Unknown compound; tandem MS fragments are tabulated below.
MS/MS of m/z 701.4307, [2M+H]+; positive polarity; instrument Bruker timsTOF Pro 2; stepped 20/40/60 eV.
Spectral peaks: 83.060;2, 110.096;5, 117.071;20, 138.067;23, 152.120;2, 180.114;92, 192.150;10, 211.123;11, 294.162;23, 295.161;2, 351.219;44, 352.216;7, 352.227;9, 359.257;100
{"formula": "C21H26N4O", "smiles": "Cn1ccnc1C1C(NCC=Cc2ccccc2)CCC(=O)N1C1CC1"}
